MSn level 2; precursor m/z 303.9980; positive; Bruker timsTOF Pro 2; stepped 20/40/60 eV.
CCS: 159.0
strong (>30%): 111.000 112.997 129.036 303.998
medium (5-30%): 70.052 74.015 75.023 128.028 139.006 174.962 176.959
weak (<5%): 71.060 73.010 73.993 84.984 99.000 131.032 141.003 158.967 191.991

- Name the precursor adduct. [M+H]+
- Which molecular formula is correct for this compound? C10H10ClN3O2S2
- Formula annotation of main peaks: 174.962 C6H4ClO2S+, 111.000 C6H4Cl+, 75.023 C6H3+
- Rings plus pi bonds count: 7
- Canonical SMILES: c1cccc(S(=O)(=O)Nc2nnc(CC)s2)c1Cl
- Name: 2-chloro-N-(5-ethyl-1,3,4-thiadiazol-2-yl)benzene-1-sulfonamide
